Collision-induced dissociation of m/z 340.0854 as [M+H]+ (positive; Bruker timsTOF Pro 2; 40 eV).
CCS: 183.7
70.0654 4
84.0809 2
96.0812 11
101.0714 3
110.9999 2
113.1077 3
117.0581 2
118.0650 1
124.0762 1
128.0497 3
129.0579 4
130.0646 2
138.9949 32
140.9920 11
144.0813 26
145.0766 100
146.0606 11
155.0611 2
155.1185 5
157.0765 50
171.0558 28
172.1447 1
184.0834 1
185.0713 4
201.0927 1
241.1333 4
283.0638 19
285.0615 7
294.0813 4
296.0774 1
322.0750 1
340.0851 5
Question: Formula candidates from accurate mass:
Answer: C18H14ClN3O2 (+2.0 ppm), C9H19F2NO8S (-5.4 ppm), C11H10F5N5O2 (+7.8 ppm), C9H17ClF3N3O5 (-8.1 ppm); 92 CHNOPSFCl formulas within 10 ppm
Question: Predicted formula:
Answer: C18H14ClN3O2
Question: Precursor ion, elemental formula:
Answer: C18H15ClN3O2+
Question: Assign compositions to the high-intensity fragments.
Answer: 171.0558 C10H7N2O+; 157.0765 C10H9N2+; 146.0606 C9H8NO+; 145.0766 C9H9N2+; 138.9949 C7H4ClO+
Question: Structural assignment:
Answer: O=C(CNC(=O)c1ccccc1Cl)Nc1ccc2ncccc2c1
